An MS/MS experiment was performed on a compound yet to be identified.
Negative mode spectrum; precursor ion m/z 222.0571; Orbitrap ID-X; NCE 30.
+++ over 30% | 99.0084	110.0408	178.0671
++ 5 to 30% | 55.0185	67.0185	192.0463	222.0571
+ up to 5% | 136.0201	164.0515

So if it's [M-H]-, the molecule itself is 222.0571 + 1.0073 = 223.0644 Da.
At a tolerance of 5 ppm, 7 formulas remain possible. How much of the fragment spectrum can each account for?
C11H10FNO3 -0.4 ppm, 100%
C9H12F3NS +0.5 ppm, 50%
C6H11ClFN5O +3.4 ppm, 22%
C5H11FN5O2P +4.2 ppm, 23%
C14H9NO2 +4.7 ppm, 8%
The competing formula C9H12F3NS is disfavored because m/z 178.0671, explained by C11H10FNO3 as C10H9FNO-, is not a subformula ion of it.
Looks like C11H10FNO3 is the answer: fragments fit, -0.4 ppm, RDBE 7.
Explained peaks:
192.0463 C10H7FNO2-, loss of formaldehyde (CH2O)
178.0671 C10H9FNO-, loss of carbon dioxide (CO2)
136.0201 C7H3FNO-, loss of C4H6O2
110.0408 C6H5FN-, loss of C5H4O3
99.0084 C4H3O3-, loss of C7H6FN
67.0185 C4H3O-, loss of C7H6FNO2
55.0185 C3H3O-, loss of C8H6FNO2
Candidate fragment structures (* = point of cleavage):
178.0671 *C1CC(=O)N(c2cccc(F)c2)C1
136.0201 *C(=O)N(*)c1cccc(F)c1
110.0408 *N(*)c1cccc(F)c1
99.0084 *C(=O)CC(*)C(=O)O
Name: 1-(3-fluorophenyl)-5-oxopyrrolidine-3-carboxylic acid; Formula: C11H10FNO3; SMILES: O=C(O)C1CC(=O)N(c2cccc(F)c2)C1
